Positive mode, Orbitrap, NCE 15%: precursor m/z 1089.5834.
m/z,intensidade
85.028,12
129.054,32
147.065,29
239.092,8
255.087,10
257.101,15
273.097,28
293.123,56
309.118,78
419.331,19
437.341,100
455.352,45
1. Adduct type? [M+H]+
2. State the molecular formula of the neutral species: C54H88O22
3. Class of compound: Lipids and lipid-like molecules > Prenol lipids > Terpene glycosides
4. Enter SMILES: CC1OC(OC2C(OC3CCC4(C)C(CCC5(C)C4C=CC46OCC7(CCC(C)(C)CC74)C(OC4OC(C)C(O)C(O)C4O)CC56C)C3(C)CO)OC(CO)C(O)C2OC2OC(CO)C(O)C(O)C2O)C(O)C(O)C1O
